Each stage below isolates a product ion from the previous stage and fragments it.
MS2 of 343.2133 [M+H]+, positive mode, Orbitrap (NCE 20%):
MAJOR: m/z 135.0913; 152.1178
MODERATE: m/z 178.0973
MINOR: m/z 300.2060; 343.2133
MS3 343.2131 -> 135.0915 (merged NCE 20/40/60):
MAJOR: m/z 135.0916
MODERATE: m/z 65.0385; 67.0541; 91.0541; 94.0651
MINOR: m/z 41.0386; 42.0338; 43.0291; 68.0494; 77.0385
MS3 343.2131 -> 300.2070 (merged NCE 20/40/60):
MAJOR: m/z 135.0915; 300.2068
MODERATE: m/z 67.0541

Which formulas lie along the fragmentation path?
C19H27N4O2+ -(C11H16N2O2)-> C8H11N2+
C19H27N4O2+ -(CHNO)-> C18H26N3O+
Q: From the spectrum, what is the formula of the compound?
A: C19H26N4O2
Q: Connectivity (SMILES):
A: n1(C)nc(CNC(=O)Nc2ccc(OCCCC)cc2)cc1C1CC1
